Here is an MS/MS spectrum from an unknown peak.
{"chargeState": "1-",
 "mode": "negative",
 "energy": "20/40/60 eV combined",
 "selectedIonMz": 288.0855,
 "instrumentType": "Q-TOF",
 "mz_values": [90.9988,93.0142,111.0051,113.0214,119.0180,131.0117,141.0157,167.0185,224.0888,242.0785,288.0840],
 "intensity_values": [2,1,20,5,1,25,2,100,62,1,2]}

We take [M-H]-, so the intact neutral weighs 288.0855 + 1.0073 = 289.0928 Da.
Accurate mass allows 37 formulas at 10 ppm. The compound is C13H14F3NO3 (+0.7 ppm, 6 rings plus double bonds).
Working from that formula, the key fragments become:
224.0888 C12H12F2NO-, loss of CHFO2
167.0185 C8H3F2NO-, loss of C5H10FO2
131.0117 C6H2F3-, loss of C7H11NO3
113.0214 C6H3F2-, loss of C7H10FNO3
111.0051 C6HF2-, loss of C7H12FNO3
Annotated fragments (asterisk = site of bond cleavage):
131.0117 *c1ccc(F)c(F)c1F
Spectrum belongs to 2-[N-(butan-2-yl)-1-(2,3,4-trifluorophenyl)formamido]acetic acid (C13H14F3NO3); structure given as CCC(C)N(CC(=O)O)C(=O)c1ccc(F)c(F)c1F.
